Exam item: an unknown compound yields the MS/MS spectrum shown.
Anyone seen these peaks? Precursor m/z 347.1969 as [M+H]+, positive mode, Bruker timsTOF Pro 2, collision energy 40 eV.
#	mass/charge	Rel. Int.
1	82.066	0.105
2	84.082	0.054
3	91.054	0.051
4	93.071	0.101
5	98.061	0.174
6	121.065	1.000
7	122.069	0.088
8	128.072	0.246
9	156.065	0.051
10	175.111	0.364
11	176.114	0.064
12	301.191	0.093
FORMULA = C19H26N2O4
SMILES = c1cccc(C2(CNC(=O)C3CCC(C(=O)O)NC3)CCC2)c1OC
